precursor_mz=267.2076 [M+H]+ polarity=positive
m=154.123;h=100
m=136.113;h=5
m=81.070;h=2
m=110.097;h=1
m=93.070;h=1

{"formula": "C15H26N2O2", "precursor_ion": "C15H27N2O2+", "fragments": "154.123 C9H16NO+, 136.113 C9H14N+", "groups": "amide; alcohol; tertiary amine; pyrrolidine", "smiles": "CC(C(=O)NC1CCCC1)N1CC2CCC(O)C2C1", "instrument": "Bruker timsTOF Pro 2", "collision_energy": "40 eV", "ccs": "167.3"}
